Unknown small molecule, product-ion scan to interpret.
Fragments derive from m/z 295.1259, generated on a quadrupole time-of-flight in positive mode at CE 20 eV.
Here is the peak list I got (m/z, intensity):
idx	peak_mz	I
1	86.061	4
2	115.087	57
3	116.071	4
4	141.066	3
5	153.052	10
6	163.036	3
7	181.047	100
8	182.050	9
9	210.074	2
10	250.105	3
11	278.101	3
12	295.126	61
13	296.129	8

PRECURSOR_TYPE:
[M+H]+
If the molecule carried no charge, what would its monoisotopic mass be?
294.1180
What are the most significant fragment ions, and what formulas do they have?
181.047 C10H7F2O+; 163.036 C10H5F2+; 153.052 C9H7F2+; 115.087 C5H11N2O+; 86.061 C4H8NO+
Molecular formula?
C15H16F2N2O2
Degree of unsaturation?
8
Detected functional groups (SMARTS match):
amide, benzene ring, aryl fluoride
Putative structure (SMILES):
CC1(C(N)=O)CN(C(=O)C2CC2c2ccc(F)cc2F)C1
